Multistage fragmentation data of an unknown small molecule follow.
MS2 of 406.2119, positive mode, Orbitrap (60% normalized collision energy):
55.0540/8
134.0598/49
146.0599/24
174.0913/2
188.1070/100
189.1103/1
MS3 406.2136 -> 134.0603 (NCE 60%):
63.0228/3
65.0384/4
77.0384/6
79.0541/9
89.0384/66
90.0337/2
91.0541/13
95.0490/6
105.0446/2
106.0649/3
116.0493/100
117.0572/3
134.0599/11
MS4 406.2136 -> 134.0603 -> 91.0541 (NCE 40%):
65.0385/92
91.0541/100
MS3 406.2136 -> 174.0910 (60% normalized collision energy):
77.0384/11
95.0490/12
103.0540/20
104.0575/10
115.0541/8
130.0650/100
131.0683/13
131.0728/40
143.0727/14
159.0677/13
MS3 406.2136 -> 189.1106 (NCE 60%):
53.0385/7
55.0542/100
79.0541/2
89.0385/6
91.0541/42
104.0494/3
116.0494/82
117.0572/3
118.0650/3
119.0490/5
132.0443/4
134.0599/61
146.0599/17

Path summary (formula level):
C24H28N3O3+ -(C16H20N2O2)-> C8H8NO+ -(CHNO)-> C7H7+
C24H28N3O3+ -(C13H16N2O2)-> C11H12NO+
{"adduct": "[M+H]+", "formula": "C24H27N3O3", "class": "Organic acids and derivatives / Carboxylic acids and derivatives", "smiles": "COc1ccc2[nH]cc(CCNC(=O)C(C(C)C)N3Cc4ccccc4C3=O)c2c1", "name": "EiM08-27874"}
